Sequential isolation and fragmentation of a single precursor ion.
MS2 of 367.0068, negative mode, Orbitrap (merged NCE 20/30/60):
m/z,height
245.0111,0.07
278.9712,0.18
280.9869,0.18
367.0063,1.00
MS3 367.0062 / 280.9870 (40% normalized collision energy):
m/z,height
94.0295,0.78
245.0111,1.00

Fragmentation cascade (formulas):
C16H13Cl2N2O2S-, minus C4H6S gives C12H7Cl2N2O2-
1. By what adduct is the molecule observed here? [M-H]-
2. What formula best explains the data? C16H14Cl2N2O2S
3. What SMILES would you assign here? O=C(Nc1cccc(Cl)c1Cl)c1ccc(OC2CCSC2)nc1
4. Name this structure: N-(2,3-dichlorophenyl)-6-(thiolan-3-yloxy)pyridine-3-carboxamide
